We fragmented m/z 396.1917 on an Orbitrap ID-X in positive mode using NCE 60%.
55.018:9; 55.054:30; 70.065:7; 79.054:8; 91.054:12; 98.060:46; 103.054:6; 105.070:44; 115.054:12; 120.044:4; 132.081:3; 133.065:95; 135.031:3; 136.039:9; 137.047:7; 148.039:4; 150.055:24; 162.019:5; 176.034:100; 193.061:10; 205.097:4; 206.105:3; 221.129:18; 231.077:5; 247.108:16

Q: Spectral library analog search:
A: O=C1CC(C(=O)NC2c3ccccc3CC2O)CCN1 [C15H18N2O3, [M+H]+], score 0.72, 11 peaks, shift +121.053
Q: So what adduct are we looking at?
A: [M+H]+
Q: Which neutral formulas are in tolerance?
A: C14H26F5N3O4 (+0.2 ppm), C22H25N3O4 (-0.2 ppm), C19H29ClF3NO2 (+1.3 ppm), C25H24F3N (-4.2 ppm); 44 CHNOPSFCl formulas within 5 ppm
Q: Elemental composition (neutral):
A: C22H25N3O4
Q: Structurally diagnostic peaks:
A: 91.054 = benzyl/tropylium
Q: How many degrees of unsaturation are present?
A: 12
Q: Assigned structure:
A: COc1ccc(C(=O)N2CCCC2)cc1NC(=O)NC1c2ccccc2CC1O
